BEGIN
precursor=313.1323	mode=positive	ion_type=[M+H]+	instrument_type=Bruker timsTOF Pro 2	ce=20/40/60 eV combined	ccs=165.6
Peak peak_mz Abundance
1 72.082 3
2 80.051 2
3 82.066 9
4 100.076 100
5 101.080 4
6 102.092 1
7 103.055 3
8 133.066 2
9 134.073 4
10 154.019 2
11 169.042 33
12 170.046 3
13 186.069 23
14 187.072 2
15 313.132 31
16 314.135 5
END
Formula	C15H21ClN2O3
Fragments	186.069 C9H13ClNO+; 169.042 C9H10ClO+; 100.076 C5H10NO+
Name	(2R,3S)-N-[2-(2-chloro-4-methoxyphenyl)ethyl]-2-methylmorpholine-3-carboxamide
Smiles	COc1ccc(CCNC(=O)C2NCCOC2C)c(Cl)c1
